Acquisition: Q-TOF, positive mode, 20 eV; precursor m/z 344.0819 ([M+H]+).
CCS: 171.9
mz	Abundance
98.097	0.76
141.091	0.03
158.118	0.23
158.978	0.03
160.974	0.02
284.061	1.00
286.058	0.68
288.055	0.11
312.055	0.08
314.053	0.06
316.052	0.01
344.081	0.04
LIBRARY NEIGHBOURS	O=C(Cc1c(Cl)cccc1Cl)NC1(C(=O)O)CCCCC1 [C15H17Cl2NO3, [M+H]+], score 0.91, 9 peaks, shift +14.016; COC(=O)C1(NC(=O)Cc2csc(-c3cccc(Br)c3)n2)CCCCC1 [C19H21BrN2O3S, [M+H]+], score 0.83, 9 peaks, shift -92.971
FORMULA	C16H19Cl2NO3
FRAGMENTS	312.055 C15H16Cl2NO2+, 284.061 C14H16Cl2NO+, 158.118 C8H16NO2+, 141.091 C8H13O2+, 98.097 C6H12N+
SMILES	COC(=O)C1(NC(=O)Cc2ccc(Cl)c(Cl)c2)CCCCC1
